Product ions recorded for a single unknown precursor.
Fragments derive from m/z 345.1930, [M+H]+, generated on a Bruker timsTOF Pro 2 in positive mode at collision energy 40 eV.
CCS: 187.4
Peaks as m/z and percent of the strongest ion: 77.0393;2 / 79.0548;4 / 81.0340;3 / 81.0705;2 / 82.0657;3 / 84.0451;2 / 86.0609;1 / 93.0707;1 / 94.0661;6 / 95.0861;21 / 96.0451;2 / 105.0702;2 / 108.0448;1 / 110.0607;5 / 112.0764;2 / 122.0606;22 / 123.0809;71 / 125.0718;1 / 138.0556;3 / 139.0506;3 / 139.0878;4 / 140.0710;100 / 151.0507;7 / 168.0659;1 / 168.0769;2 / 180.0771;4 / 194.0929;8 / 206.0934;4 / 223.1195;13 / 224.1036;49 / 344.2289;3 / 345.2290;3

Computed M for [M+H]+: 345.1930 - 1.0073 = 344.1857
At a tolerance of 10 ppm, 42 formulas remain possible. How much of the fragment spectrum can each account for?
C11H24N10OS +0.6 ppm, 99%
C16H29N2O4P -2.2 ppm, 99%
C18H24N4O3 +2.6 ppm, 99%
Tie-break: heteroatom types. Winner C18H24N4O3 (+2.6 ppm, RDBE 9); runner-up C11H24N10OS needs more element kinds.
Interpreting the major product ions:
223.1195 C10H15N4O2+, loss of C8H10O
194.0929 C9H12N3O2+, loss of C9H13NO
151.0507 C7H7N2O2+, loss of C11H18N2O
123.0809 C8H11O+, loss of C10H14N4O2
122.0606 C7H8NO+, loss of C11H17N3O2
95.0861 C7H11+, loss of C11H14N4O3
94.0661 C6H8N+, loss of C12H17N3O3
Substructure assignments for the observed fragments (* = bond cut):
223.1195 *N1CC(N2CC(c3nc(C)no3)CC2=O)C1
151.0507 *CC(CC(*)=O)c1nc(C)no1
123.0809 *C(=O)C=C1CCCCC1
95.0861 *C=C1CCCCC1
ID: Cc1noc(C2CC(=O)N(C3CN(C(=O)C=C4CCCCC4)C3)C2)n1  FORMULA: C18H24N4O3
